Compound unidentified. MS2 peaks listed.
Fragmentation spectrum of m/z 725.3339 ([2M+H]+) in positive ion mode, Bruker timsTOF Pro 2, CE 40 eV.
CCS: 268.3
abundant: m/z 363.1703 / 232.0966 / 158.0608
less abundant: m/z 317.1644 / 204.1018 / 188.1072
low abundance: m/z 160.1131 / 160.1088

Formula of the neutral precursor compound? C22H22N2O3. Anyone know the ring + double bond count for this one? 13. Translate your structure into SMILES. Cn1c(C(=O)N2CCC(C(=O)O)(c3ccccc3)CC2)cc2ccccc21.
